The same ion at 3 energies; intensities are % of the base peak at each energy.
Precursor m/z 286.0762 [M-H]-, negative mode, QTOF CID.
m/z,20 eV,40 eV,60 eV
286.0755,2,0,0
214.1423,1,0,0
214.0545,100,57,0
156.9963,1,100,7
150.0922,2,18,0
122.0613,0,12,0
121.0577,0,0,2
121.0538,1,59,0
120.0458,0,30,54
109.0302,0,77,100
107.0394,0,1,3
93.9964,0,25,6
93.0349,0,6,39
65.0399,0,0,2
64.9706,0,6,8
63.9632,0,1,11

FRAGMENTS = 214.0545 C9H12NO3S-; 156.9963 C6H5O3S-; 93.9964 CH4NO2S-; 93.0349 C6H5O-; 63.9632 O2S-
FORMULA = C12H17NO5S
SMILES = CCOc1cccc(S(=O)(=O)N(C)CCC(=O)O)c1
